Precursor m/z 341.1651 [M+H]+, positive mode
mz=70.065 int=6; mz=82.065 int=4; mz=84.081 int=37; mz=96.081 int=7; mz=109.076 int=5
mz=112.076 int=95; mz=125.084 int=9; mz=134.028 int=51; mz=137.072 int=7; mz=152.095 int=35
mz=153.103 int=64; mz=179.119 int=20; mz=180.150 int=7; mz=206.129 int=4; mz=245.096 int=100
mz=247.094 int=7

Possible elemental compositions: C10H19F3N8O2 (-1.4 ppm), C15H24N4O3S (+2.7 ppm), C16H17FN8 (+5.3 ppm); 46 CHNOPSFCl formulas within 10 ppm. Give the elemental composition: C15H24N4O3S. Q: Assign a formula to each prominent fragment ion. 245.096 C10H17N2O3S+; 179.119 C10H15N2O+; 153.103 C8H13N2O+; 152.095 C8H12N2O+; 137.072 C7H9N2O+; 134.028 C4H8NO2S+; 112.076 C6H10NO+; 84.081 C5H10N+. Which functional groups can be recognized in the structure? amide; sulfonamide; pyrrolidine; pyrazole. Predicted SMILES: Cc1cc(C)n(CC2CCCN2C(=O)CN2CCCS2(=O)=O)n1. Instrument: Bruker timsTOF Pro 2. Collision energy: 40 eV. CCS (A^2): 170.1.
